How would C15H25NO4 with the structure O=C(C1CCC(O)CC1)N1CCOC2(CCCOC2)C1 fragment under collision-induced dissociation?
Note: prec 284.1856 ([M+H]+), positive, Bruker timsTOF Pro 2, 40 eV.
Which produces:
• 81.0710|100 = C6H9+
• 97.0656|66 = C6H9O+
• 79.0553|32 = C6H7+
• 140.1078|13 = C8H14NO+
• 74.0612|10 = C3H8NO+
• 153.0918|10 = C9H13O2+
• 114.0920|10 = C6H12NO+
• 158.1185|9 = C8H16NO2+
• 96.0819|6 = C6H10N+
• 77.0398|6 = C6H5+
• 109.0656|4 = C7H9O+
• 171.1021|4 = C9H15O3+
